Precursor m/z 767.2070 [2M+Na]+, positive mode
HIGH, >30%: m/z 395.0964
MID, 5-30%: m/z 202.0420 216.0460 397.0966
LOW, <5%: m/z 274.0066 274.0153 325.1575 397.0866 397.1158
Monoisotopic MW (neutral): 372.1079
Which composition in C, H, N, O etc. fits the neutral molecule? C18H20N4OS2
Determine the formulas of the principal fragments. 216.0460 C10H11NNaOS+
Output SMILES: Cc1ccccc1CNC(=O)CSc1nncn1CCc1cccs1
Instrument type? Bruker timsTOF Pro 2
CE: 60 eV
Collision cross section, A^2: 268.0
